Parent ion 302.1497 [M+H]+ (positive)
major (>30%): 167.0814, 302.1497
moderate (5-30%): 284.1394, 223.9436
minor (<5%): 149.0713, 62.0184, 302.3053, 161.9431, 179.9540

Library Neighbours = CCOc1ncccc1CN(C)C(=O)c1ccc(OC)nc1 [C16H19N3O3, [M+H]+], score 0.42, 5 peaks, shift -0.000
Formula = C16H19N3O3
Fragments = 284.1394 C16H18N3O2+, 149.0713 C8H9N2O+
Groups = amide; methoxy; benzene ring; imidazole
Name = N-(2,4-DIMETHOXYPHENYL)-5H,6H,7H,8H-IMIDAZO[1,2-A]PYRIDINE-2-CARBOXAMIDE
Smiles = c1(C(=O)Nc2ccc(OC)cc2OC)cn2c(n1)CCCC2
Instrument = Orbitrap ID-X
Collision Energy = NCE 20
